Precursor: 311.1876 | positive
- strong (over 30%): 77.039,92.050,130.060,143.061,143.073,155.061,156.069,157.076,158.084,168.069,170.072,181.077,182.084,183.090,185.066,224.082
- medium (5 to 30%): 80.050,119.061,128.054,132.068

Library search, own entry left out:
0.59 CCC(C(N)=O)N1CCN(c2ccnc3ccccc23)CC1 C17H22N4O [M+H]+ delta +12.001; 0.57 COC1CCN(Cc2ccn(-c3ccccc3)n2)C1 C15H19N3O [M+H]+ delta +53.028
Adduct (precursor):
[M+H]+
Anyone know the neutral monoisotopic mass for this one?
310.1794
Formulas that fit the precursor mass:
C15H31FOS2 (+0.9 ppm), C18H22N4O (+3.1 ppm), C18H30S2 (+4.6 ppm), C13H22F4N4 (+7.3 ppm), C17H26O5 (+7.4 ppm); 22 CHNOPSFCl formulas within 10 ppm
Deduce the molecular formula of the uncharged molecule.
C18H22N4O
Give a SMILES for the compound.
CCN(C(=O)Nc1c2c(nn1-c1ccccc1)CCC2)C1CC1
Compound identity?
3-cyclopropyl-3-ethyl-1-{2-phenyl-2H,4H,5H,6H-cyclopenta[c]pyrazol-3-yl}urea
Instrument:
Bruker timsTOF Pro 2
Collision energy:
60 eV
CCS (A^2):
175.6
